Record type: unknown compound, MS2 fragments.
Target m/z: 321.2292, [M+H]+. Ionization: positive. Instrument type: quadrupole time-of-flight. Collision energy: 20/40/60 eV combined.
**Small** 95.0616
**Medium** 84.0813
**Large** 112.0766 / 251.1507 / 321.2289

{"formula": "C17H28N4O2", "groups": "amide; lactam; pyrazole", "smiles": "CCc1c(NC(=O)C2CCCC(=O)N2C)cnn1C(CC)CC"}
